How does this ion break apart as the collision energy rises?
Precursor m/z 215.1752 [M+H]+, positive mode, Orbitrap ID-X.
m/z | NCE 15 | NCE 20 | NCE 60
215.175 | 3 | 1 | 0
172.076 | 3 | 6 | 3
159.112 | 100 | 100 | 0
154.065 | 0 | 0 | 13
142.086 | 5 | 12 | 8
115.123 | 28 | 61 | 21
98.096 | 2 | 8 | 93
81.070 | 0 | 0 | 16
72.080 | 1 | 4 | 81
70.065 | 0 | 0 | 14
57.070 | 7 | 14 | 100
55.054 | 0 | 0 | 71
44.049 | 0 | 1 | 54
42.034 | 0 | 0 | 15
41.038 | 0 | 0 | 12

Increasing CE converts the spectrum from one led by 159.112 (C7H15N2O2+) to one led by 57.070 (C4H9+).
What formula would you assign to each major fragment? 159.112 C7H15N2O2+, 142.086 C7H12NO2+, 115.123 C6H15N2+, 98.096 C6H12N+, 81.070 C6H9+, 72.080 C4H10N+, 70.065 C4H8N+, 57.070 C4H9+
Formula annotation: C11H22N2O2
Proposed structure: C1CN(C(=O)OC(C)(C)C)CC(C)(C)N1
